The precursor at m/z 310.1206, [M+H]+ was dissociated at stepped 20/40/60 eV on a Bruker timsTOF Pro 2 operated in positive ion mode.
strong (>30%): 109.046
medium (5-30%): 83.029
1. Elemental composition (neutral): C14H16FN3O4
2. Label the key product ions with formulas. 109.046 C7H6F+
3. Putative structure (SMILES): COCc1nn(CC(=O)N(C)Cc2ccc(F)cc2)c(=O)o1
